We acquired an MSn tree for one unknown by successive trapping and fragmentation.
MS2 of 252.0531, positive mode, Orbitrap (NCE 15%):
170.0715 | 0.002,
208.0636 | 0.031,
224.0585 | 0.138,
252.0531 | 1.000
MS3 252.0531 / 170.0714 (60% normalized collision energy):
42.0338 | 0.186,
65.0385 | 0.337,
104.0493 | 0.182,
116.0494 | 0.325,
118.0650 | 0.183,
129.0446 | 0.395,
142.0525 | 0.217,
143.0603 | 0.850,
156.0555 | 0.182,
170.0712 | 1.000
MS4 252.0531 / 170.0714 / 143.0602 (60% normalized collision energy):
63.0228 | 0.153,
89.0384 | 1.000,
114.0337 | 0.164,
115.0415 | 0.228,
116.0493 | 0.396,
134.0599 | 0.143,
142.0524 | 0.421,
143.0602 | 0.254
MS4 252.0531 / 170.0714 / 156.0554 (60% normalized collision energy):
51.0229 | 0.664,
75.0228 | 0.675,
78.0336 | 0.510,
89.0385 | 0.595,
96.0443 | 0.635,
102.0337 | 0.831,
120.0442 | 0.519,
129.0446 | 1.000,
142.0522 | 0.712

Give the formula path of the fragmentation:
C11H11ClN3O2+, minus CH3ClO2 gives C10H8N3+, minus CHN gives C9H7N2+
C11H11ClN3O2+, minus CH3ClO2 gives C10H8N3+, minus CH2 gives C9H6N3+
adduct: [M+H]+
formula: C11H10ClN3O2
smiles: Cc1cc(C)n(-c2ccc(Cl)c(C(=O)O)n2)n1
